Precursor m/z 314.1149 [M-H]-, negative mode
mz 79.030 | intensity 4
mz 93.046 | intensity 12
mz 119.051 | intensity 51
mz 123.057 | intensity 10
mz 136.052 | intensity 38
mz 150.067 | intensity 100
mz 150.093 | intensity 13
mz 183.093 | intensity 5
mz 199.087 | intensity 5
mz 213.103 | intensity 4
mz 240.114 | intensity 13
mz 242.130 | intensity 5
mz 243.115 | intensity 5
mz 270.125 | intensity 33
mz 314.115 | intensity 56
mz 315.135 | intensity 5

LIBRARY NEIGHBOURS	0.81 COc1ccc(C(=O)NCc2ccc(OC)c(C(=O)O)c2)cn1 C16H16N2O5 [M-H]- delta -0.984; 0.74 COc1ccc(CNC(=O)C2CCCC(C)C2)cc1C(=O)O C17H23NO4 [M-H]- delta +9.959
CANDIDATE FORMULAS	C16H23ClFNS (-0.6 ppm), C16H17N3O4 (+0.9 ppm), C9H14F5N7 (-2.9 ppm), C12H24F2NO2PS (-3.7 ppm), C12H13N9O2 (+9.4 ppm); 44 CHNOPSFCl formulas within 10 ppm
FORMULA	C16H17N3O4
RDBE	10
SMILES	COc1ccccc1CCN(C)C(=O)c1cnc(C(=O)O)cn1
NAME	5-{[2-(2-methoxyphenyl)ethyl](methyl)carbamoyl}pyrazine-2-carboxylic acid
INSTRUMENT	Bruker timsTOF Pro 2
COLLISION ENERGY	20 eV
CCS	171.9
